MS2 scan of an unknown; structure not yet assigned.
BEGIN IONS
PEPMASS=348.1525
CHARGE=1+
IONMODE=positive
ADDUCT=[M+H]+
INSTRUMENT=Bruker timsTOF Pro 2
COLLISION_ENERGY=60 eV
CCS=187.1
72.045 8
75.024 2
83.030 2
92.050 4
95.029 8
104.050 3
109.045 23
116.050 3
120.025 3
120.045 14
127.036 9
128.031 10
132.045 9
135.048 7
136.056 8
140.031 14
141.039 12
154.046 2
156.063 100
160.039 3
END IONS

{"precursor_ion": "C18H20F2N3O2+", "fragments": "156.063 C8H8F2N+; 141.039 C7H5F2N+; 140.031 C7H4F2N+; 120.045 C7H6NO+; 109.045 C7H6F+", "formula": "C18H19F2N3O2", "groups": "amide; aniline nitrogen; benzene ring; aryl fluoride", "smiles": "CN(C)C(=O)c1ccc(NC(=O)CN(C)c2c(F)cccc2F)cc1"}
